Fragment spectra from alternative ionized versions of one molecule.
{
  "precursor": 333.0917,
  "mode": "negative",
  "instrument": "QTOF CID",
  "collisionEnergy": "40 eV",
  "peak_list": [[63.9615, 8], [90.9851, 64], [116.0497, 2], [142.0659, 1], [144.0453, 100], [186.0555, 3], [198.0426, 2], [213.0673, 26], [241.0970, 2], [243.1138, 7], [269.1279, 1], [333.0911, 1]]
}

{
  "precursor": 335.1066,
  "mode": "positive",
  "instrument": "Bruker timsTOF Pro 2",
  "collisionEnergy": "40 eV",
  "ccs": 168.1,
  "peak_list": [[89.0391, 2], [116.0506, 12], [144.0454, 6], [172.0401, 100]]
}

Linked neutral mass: 334.0990 from 333.0917 as [M-H]-; 334.0993 from 335.1066 as [M+H]+
Q: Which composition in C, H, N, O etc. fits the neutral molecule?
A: C16H18N2O4S
Q: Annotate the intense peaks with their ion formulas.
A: from the [M+H]+ precursor, 172.0401 C10H6NO2+; 144.0454 C9H6NO+; 116.0506 C8H6N+
Q: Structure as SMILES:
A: CC1CN(C(=O)c2cccc3ccc(O)nc23)CCS(=O)(=O)C1
